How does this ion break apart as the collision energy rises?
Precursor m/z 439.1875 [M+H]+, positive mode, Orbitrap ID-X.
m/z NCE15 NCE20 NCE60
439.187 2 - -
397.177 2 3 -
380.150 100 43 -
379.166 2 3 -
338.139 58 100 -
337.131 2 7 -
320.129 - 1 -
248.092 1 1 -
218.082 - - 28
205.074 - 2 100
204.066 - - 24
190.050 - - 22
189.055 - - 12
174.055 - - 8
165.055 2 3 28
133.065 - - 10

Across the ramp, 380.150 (C22H22NO5+) is the base peak at the low end and 205.074 (C11H11NO3+) at the high end.
MolecularFormula: C24H26N2O6. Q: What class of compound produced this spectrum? Organoheterocyclic compounds > Benzodioxoles. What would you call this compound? Brasiliamide A. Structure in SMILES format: COc1cc(CC(=CNC(C)=O)N(CC(=O)Cc2ccccc2)C(C)=O)cc2c1OCO2.
